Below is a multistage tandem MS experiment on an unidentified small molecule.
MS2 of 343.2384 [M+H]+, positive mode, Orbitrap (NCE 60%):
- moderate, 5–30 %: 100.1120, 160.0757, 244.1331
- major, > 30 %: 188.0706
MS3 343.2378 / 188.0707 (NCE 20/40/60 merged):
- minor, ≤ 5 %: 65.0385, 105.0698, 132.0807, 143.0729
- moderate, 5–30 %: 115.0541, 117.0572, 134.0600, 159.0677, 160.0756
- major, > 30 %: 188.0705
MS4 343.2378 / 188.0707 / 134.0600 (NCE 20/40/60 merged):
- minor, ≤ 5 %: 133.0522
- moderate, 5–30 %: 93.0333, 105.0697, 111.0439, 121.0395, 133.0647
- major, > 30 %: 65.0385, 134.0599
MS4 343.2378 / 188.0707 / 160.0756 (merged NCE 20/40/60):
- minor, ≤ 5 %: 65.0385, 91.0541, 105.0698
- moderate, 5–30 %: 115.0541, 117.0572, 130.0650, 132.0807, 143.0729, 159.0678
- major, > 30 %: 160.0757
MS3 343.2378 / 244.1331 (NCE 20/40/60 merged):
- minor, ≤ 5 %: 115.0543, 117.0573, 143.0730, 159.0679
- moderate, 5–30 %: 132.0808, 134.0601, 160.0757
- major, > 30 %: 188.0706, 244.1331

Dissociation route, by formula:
C21H31N2O2+, minus C10H21N gives C11H10NO2+, minus C3H2O gives C8H8NO+
C21H31N2O2+, minus C10H21N gives C11H10NO2+, minus CO gives C10H10NO+
C21H31N2O2+, minus C6H13N gives C15H18NO2+
Formula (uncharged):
C21H30N2O2
Inferred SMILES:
Cc1[nH]c2ccc(OCC(C)C)cc2c(=O)c1CN1CCC(C)CC1
